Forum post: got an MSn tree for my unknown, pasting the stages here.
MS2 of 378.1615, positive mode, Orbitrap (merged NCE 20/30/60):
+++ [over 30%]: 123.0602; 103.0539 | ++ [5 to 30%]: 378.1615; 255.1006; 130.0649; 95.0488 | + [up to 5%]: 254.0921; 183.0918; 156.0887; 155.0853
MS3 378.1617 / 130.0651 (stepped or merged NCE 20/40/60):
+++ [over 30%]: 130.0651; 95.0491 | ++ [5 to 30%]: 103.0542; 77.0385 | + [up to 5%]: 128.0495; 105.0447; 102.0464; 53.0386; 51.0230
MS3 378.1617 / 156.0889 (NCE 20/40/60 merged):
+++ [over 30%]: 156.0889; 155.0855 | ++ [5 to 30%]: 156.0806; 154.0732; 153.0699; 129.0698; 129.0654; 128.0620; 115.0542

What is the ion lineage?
C22H21FN3O2+, minus C13H13FN2O2 gives C9H8N+
Question: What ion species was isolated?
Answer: [M+H]+
Question: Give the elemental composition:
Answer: C22H20FN3O2
Question: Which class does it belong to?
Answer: Carboxylic acids and derivatives / Amino acids, peptides, and analogues
Question: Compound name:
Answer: IM-12
Question: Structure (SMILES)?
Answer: C(CNC1=C(c2c(C)[nH]c3ccccc23)C(=O)N(C)C1=O)c1ccc(F)cc1
